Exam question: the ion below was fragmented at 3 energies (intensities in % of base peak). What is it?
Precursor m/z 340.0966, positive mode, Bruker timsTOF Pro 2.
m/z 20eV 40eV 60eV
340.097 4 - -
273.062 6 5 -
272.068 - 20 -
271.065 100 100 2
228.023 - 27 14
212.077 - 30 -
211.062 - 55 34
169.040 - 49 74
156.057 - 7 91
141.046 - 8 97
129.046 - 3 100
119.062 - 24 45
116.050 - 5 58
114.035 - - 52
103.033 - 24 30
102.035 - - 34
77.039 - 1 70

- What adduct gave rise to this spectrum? [M+H]+
- Top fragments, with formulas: 271.065 C13H11N4OS+, 228.023 C11H6N3OS+, 211.062 C11H7N4O+, 77.039 C6H5+
- What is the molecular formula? C15H13N7OS
- Candidate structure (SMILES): O=c1[nH]c(SCCn2cncn2)nc2c1cnn2-c1ccccc1
